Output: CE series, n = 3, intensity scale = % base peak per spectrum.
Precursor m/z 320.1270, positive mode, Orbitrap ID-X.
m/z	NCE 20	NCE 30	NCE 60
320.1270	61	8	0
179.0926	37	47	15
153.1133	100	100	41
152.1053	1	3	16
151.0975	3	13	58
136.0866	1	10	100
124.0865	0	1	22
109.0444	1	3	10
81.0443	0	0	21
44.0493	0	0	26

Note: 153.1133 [C7H13N4+] is the top peak at low CE, replaced by 136.0866 [C7H10N3+] once the energy is high.
Adduct	[M+H]+
Fragments	179.0926 C8H11N4O+; 153.1133 C7H13N4+; 152.1053 C7H12N4+; 151.0975 C7H11N4+; 136.0866 C7H10N3+; 124.0865 C6H10N3+; 81.0443 C4H5N2+; 44.0493 C2H6N+
Formula	C15H18ClN5O
Smiles	n1c(CNC(=O)Nc2ccc(C)c(Cl)c2)ccnc1N(C)C
